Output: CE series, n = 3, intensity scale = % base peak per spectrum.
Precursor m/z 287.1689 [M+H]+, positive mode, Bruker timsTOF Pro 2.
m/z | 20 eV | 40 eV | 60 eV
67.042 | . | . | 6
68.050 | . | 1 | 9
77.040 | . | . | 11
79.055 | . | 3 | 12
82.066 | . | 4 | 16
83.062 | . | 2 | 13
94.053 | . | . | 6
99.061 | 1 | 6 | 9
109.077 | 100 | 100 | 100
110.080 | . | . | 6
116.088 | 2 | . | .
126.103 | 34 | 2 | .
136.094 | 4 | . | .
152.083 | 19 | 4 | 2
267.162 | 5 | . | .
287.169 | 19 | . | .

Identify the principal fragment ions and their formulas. 152.083 C7H10N3O+, 126.103 C6H12N3+, 83.062 C4H7N2+, 82.066 C5H8N+. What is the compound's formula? C13H20F2N4O. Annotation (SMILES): c1c(CCNC(=O)NC2CCC(F)(F)CC2)cnn1C.
